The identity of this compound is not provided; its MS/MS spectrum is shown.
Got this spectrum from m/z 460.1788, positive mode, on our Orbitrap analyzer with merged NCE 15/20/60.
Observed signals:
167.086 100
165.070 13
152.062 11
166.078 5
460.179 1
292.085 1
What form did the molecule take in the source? [M+H]+
Which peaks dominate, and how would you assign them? 167.086 C13H11+, 166.078 C13H10+, 165.070 C13H9+
What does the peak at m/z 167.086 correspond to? C13H11+
Anyone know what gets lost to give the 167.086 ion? C14H16ClN3O2
What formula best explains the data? C27H26ClN3O2
What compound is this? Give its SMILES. O=C1CC(N2CCN(C(c3ccccc3)c3ccccc3)CC2)C(=O)N1c1ccccc1Cl
